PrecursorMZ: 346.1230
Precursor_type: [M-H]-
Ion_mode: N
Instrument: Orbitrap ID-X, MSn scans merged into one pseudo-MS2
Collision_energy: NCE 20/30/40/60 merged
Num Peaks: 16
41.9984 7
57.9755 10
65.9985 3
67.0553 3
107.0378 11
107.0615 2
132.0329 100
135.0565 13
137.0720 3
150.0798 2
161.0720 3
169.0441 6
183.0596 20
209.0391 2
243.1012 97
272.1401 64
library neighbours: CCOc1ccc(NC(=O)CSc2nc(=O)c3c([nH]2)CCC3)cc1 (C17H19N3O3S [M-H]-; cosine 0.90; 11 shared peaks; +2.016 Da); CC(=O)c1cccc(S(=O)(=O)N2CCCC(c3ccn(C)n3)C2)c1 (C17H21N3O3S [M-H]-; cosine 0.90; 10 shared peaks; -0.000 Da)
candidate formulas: C17H21N3O3S (-0.2 ppm), C15H23FNO5P (+1.4 ppm), C10H27ClN5O2PS (-2.5 ppm); 37 CHNOPSFCl formulas within 5 ppm
formula: C17H21N3O3S
fragments: 183.0596 C8H11N2OS-, 135.0565 C7H7N2O-, 107.0378 C6H5NO-
diagnostic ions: 41.9984 = cyanate
smiles: CCCc1cc(=O)nc(SCC(=O)Nc2ccc(OCC)cc2)[nH]1
